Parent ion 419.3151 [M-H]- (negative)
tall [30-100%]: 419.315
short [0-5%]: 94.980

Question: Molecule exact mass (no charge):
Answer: 420.3240
Question: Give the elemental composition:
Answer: C26H44O4
Question: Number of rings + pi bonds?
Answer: 5
Question: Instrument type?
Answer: Orbitrap ID-X
Question: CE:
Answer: 20% (normalized)
